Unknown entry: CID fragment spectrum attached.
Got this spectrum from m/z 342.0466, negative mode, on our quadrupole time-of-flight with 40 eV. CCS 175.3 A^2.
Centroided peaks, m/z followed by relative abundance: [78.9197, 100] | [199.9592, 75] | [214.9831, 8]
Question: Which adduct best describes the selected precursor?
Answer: [M-H]-
Question: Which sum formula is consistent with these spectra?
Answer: C13H18BrN3O3
Question: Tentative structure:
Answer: COc1ncc(NC(=O)NC2CC(CO)C2)c(C)c1Br
